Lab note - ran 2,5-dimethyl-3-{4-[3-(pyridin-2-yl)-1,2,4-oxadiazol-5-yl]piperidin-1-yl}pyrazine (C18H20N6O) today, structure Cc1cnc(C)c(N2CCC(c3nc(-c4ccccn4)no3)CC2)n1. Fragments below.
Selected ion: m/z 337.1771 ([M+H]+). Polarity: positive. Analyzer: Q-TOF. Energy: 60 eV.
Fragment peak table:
low (≤ 5 %): m/z 172.0867 [C10H10N3+]
mid (5–30 %): m/z 78.0337 [C5H4N+] 82.0647 [C5H8N+] 95.0606 [C5H7N2+] 96.0683 [C5H8N2+] 98.0602 105.0449 [C6H5N2+] 109.0762 [C6H9N2+] 120.0563 [C6H6N3+] 121.0766 [C7H9N2+] 123.0795 147.0784 148.0870 [C8H10N3+] 160.0874 [C9H10N3+] 162.1027 [C9H12N3+] 188.1184 [C11H14N3+]
high (> 30 %): m/z 80.0493 [C5H6N+] 107.0606 [C6H7N2+] 136.0872 [C7H10N3+]
